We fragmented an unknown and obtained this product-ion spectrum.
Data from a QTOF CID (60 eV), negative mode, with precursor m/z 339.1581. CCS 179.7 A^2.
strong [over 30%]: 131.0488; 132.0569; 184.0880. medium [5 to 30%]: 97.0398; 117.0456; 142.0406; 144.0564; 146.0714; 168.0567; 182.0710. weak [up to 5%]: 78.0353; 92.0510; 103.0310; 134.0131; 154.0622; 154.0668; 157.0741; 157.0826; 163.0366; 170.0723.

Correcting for [M-H]-, the parent compound comes out at 339.1581 + 1.0073 = 340.1654 Da.
Considering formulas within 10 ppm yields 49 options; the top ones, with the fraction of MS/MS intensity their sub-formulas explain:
C17H20N6O2 +1.8 ppm, 100%
C15H25N4O3P -3.1 ppm, 97%
C14H24N6O2S -8.1 ppm, 98%
Equal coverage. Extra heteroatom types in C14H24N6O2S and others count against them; C17H20N6O2 stands (+1.8 ppm, RDBE 11).
Subformula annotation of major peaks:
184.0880 C11H10N3-, loss of C6H9N3O2
182.0710 C11H8N3-, loss of C6H11N3O2
146.0714 C8H8N3-, loss of C9H11N3O2
144.0564 C8H6N3-, loss of C9H13N3O2
132.0569 C7H6N3-, loss of C10H13N3O2
Match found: C17H20N6O2 / Cn1c(N2CCC(Nc3nc4ccccc4[nH]3)C2)cc(=O)n(C)c1=O
